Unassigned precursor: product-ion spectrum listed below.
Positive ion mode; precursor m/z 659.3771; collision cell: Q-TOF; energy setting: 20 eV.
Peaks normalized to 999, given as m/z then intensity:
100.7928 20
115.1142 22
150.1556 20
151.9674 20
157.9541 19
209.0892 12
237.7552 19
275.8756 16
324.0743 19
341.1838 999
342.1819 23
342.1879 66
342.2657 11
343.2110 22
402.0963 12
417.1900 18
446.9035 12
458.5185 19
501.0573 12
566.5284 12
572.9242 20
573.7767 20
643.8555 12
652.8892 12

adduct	[2M+Na]+
formula	C18H26N2O3
smiles	CCCOc1cccc(CCNC(=O)C2CC(C)CC(=O)N2)c1
name	(2S,4S)-4-methyl-6-oxo-N-[2-(3-propoxyphenyl)ethyl]piperidine-2-carboxamide
